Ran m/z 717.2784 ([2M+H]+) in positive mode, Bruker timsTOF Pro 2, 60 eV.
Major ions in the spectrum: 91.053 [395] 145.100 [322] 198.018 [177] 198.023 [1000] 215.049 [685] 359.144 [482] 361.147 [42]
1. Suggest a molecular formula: C19H22N2O3S
2. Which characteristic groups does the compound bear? amide; aniline nitrogen; sulfonamide; benzene ring
3. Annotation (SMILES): CS(=O)(=O)Nc1ccc(C(=O)NCC2(c3ccccc3)CCC2)cc1
